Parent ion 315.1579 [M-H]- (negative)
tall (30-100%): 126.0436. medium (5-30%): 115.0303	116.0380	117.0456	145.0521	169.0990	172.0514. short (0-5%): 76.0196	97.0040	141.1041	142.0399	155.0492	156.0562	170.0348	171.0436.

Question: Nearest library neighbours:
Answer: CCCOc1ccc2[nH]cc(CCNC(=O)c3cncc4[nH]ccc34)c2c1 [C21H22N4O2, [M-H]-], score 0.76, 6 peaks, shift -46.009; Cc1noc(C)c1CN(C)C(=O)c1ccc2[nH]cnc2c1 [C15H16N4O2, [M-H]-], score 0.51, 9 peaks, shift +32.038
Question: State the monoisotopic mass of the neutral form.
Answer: 316.1648
Question: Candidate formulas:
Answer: C15H20N6O2 (+1.3 ppm), C10H21ClN10 (+4.0 ppm), C16H29O2PS (+8.2 ppm), C12H24N6O2S (-9.4 ppm); 31 CHNOPSFCl formulas within 10 ppm
Question: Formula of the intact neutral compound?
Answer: C15H20N6O2
Question: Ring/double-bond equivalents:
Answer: 9
Question: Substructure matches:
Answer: amide; pyridine
Question: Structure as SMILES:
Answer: CCNC(=O)C(NC(=O)c1cncc(-n2ccnn2)c1)C(C)C
Question: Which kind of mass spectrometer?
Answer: Bruker timsTOF Pro 2
Question: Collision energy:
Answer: 40 eV
Question: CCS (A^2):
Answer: 179.5
